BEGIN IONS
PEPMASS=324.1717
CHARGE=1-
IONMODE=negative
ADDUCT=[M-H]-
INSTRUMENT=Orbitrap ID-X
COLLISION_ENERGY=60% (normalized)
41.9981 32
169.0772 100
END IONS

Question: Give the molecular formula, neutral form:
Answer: C19H23N3O2
Question: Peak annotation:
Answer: 169.0772 C11H9N2-; 41.9981 CNO-
Question: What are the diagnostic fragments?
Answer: 41.9981 = cyanate
Question: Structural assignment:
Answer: Cc1nc(-c2ccccc2)ncc1C(=O)NC1CCC(CO)CC1
